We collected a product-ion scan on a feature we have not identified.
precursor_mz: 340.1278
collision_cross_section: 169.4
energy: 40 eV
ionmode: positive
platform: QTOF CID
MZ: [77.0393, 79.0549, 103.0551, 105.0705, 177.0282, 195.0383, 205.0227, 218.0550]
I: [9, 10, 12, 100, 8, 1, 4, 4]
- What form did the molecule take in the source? [M+H]+
- Computed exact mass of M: 339.1195
- Which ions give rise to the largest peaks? 218.0550 C8H7F3N3O+, 205.0227 C7H4F3N2O2+, 177.0282 C6H4F3N2O+
- Deduce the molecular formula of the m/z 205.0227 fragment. C7H4F3N2O2+
- Which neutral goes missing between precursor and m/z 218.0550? C8H10O
- Determine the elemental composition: C16H16F3N3O2
- double_bond_equivalents: 9
- Structural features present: amide; benzene ring; trifluoromethyl
- Annotated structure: CN(CCc1ccccc1)C(=O)c1ccc(OCC(F)(F)F)nn1
